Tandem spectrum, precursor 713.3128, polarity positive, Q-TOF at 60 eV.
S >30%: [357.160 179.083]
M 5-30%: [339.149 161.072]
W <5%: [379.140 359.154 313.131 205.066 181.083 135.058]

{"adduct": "[2M+H]+", "formula": "C15H24N4O4S", "precursor_ion": "C30H49N8O8S2+", "fragments": "339.149 C15H23N4O3S+, 161.072 C9H9N2O+", "groups": "amide; sulfonamide; pyrazole", "smiles": "CC1Cc2c(C(=O)N3CCCN(S(C)(=O)=O)CC3)n[nH]c2C(C)O1"}
